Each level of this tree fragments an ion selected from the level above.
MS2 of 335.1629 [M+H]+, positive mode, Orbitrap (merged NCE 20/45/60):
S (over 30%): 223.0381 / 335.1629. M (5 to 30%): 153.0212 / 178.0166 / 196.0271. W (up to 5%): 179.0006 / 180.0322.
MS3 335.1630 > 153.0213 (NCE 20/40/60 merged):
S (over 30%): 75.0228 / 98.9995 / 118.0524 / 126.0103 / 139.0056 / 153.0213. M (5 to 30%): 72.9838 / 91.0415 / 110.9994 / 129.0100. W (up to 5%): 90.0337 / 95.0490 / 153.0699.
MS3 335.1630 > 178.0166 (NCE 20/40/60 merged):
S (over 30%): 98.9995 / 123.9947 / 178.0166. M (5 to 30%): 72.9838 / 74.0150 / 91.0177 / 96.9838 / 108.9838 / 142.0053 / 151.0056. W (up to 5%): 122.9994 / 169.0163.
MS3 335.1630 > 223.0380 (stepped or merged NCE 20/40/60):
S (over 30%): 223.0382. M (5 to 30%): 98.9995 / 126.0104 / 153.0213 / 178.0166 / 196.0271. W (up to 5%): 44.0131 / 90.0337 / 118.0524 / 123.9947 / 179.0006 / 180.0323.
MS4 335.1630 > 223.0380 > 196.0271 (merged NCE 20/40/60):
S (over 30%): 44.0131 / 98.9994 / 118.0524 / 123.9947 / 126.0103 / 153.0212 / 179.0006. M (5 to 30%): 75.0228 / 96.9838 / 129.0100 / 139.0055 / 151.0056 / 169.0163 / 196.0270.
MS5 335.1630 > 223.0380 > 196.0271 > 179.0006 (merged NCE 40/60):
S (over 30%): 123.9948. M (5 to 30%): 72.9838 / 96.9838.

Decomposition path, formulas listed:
C17H24ClN4O+ -(C9H19NO)-> C8H5ClN3+
C17H24ClN4O+ -(C8H16)-> C9H8ClN4O+ -(CHN)-> C8H7ClN3O+ -(H3N)-> C8H4ClN2O+
Question: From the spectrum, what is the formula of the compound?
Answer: C17H23ClN4O
Question: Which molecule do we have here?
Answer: 2-chloro-N-(1,1,3,3-tetramethylbutyl)-5-(4H-1,2,4-triazol-4-yl)benzamide
Question: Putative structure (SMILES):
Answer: CC(C)(C)CC(C)(C)NC(=O)c1cc(-n2cnnc2)ccc1Cl
